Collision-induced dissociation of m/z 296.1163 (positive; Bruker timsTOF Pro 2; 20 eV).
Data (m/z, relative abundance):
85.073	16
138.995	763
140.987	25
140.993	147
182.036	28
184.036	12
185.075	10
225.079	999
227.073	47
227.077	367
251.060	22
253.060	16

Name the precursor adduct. [M+H]+
Neutral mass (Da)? 295.1088
Identify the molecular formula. C14H18ClN3O2
Parent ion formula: C14H19ClN3O2+
Product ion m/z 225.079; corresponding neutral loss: C3H5NO
Which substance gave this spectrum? 4-(2-chlorobenzoyl)-N-ethylpiperazine-1-carboxamide
Proposed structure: CCNC(=O)N1CCN(C(=O)c2ccccc2Cl)CC1
